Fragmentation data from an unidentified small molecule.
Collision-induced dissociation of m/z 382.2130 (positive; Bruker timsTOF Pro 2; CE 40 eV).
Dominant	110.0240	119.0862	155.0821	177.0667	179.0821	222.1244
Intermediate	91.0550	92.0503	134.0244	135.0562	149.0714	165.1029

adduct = [M+H]+
formula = C22H27N3O3
smiles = CN(C)C(=O)c1ncoc1C1C2CC1N(C(=O)CC(C)(C)c1ccccc1)C2
